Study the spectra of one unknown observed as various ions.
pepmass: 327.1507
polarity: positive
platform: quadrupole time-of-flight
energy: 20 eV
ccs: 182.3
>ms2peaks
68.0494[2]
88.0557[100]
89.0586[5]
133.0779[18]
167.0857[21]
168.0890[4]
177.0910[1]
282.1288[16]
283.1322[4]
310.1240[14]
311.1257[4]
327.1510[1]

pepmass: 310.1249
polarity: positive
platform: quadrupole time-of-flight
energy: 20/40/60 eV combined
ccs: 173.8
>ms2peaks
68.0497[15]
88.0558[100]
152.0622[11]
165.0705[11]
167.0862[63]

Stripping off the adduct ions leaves 326.1434 from 327.1507 as [M+H]+; 326.1442 from 310.1249 as [M+H-NH3]+.
1. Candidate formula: C19H19FN2O2
2. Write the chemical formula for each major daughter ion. from the [M+H]+ precursor, 310.1240 C19H17FNO2+; 282.1288 C18H17FNO+; 167.0857 C13H11+; 133.0779 C5H10FN2O+; 88.0557 C4H7FN+
3. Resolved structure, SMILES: NC(=O)C1CC(F)CN1C(=O)Cc1ccc(-c2ccccc2)cc1
